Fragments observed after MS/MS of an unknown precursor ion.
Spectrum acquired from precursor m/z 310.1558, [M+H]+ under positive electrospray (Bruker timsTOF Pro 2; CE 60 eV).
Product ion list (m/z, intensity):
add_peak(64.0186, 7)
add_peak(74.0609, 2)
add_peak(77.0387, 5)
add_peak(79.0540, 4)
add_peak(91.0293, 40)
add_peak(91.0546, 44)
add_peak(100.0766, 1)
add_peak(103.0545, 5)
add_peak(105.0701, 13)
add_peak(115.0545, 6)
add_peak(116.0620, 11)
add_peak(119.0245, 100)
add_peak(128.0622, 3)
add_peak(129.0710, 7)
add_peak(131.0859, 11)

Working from [M+H]+: M = 310.1558 - 1.0073 = 309.1485 Da.
Of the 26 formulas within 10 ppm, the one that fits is C18H19N3O2 (+2.6 ppm, RDBE 11).
Can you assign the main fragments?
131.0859 C10H11+, loss of C8H9N3O2
129.0710 C10H9+, loss of C8H11N3O2
119.0245 C6H3N2O+, loss of C12H17NO
116.0620 C9H8+, loss of C9H12N3O2
115.0545 C9H7+, loss of C9H13N3O2
105.0701 C8H9+, loss of C10H11N3O2
91.0546 C7H7+, loss of C11H13N3O2; benzyl/tropylium
91.0293 C5H3N2+, loss of C13H17NO2
64.0186 C4H2N+, loss of C14H18N2O2
Annotation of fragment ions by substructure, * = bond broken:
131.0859 *CC(*)CCc1ccccc1
129.0710 *CC(*)CCc1ccccc1
119.0245 *C(=O)c1c[nH]c(C#N)c1
116.0620 *C(*)CCc1ccccc1
These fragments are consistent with 4-[2-(2-phenylethyl)morpholine-4-carbonyl]-1H-pyrrole-2-carbonitrile, C18H19N3O2 (N#Cc1cc(C(=O)N2CCOC(CCc3ccccc3)C2)c[nH]1).
